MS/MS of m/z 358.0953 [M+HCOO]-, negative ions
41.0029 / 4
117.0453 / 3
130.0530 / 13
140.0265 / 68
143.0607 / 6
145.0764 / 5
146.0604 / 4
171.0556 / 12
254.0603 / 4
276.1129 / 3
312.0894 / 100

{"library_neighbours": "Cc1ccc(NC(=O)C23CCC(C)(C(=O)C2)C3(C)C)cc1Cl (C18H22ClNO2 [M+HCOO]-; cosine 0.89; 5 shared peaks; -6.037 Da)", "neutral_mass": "313.0982", "formula": "C17H16ClN3O", "fragments": "312.0894 C17H15ClN3O-, 140.0265 C7H7ClN-, 130.0530 C8H6N2-", "rdbe": "11", "smiles": "n1c[nH]c2cc(CCC(=O)Nc3ccc(C)c(Cl)c3)ccc12", "name": "3-(1H-1,3-BENZODIAZOL-5-YL)-N-(3-CHLORO-4-METHYLPHENYL)PROPANAMIDE", "instrument": "Orbitrap ID-X, MSn scans merged into one pseudo-MS2", "collision_energy": "stepped or merged NCE 15/20/40/60"}
